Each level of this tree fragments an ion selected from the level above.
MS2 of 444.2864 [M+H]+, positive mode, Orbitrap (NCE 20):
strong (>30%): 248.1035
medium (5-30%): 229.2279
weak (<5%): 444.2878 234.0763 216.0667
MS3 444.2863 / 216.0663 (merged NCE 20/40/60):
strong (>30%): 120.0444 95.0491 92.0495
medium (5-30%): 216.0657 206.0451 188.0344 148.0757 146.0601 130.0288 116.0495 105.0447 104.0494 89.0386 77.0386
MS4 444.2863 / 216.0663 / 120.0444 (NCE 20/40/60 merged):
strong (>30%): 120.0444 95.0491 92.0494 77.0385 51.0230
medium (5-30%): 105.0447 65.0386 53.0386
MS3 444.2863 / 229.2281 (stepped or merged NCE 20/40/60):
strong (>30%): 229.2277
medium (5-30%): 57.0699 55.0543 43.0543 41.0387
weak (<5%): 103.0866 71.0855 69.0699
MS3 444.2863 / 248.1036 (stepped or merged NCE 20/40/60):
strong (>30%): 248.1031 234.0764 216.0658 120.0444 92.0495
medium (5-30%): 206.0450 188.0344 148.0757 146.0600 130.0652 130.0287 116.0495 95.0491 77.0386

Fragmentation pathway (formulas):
C25H38N3O4+, minus C13H28N2O gives C12H10NO3+
C25H38N3O4+, minus C12H9NO3 gives C13H29N2O+
C25H38N3O4+, minus C13H24O gives C12H14N3O3+
1. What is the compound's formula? C25H37N3O4
2. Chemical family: Organoheterocyclic compounds > Quinolines and derivatives > Quinoline carboxamides
3. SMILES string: c1ccc2c(c1)c(O)c(C(=O)NNC(=O)CCCCCCCCCCCC)c(=O)n2CC
